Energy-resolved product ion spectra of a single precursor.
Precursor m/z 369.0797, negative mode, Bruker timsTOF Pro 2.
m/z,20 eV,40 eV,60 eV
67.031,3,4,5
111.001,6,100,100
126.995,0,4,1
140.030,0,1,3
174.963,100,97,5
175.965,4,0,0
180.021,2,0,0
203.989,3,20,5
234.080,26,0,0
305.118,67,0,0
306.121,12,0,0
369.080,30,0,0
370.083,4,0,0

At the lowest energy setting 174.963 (C6H4ClO2S-) is the base peak; at the highest, 111.001 (C6H4Cl-) is.
Precursor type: [M-H]-. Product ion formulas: 203.989 C7H7ClNO2S-, 174.963 C6H4ClO2S-, 111.001 C6H4Cl-. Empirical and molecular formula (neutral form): C15H19ClN4O3S. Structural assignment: CN(CC(=O)NCCCn1ccnc1)S(=O)(=O)c1ccc(Cl)cc1.
